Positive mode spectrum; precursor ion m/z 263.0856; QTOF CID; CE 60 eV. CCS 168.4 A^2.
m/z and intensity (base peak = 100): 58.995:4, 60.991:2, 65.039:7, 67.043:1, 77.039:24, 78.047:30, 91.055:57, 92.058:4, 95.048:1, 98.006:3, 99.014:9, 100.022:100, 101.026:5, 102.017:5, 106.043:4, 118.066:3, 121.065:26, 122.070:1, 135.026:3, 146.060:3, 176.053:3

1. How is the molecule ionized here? [M+H]+
2. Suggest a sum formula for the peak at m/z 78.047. C6H6+
3. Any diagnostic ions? 91.055 = benzyl/tropylium, 77.039 = phenyl
4. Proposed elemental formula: C13H14N2O2S
5. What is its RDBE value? 8
6. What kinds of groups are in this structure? amide; methoxy; benzene ring; thiazole
7. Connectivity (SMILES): COc1cccc(CNC(=O)c2cnc(C)s2)c1
